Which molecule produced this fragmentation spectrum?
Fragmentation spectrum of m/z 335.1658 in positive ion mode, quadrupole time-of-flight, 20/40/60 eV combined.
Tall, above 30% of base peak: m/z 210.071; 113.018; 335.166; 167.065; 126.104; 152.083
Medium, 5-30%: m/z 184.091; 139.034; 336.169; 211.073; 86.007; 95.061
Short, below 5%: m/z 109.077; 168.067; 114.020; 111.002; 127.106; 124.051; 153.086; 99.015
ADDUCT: [M+H]+
NEUTRAL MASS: 334.1576
PRECURSOR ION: C15H23N6OS+
FRAGMENTS: 210.071 C9H12N3OS+, 167.065 C8H11N2S+, 152.083 C7H10N3O+, 126.104 C6H12N3+, 113.018 C4H5N2S+
FORMULA: C15H22N6OS
RDBE: 8
GROUPS: aniline nitrogen; urea; piperidine; pyrazole; thiazole
SMILES: CCc1nn(C)cc1NC(=O)NC1CCN(c2nccs2)CC1
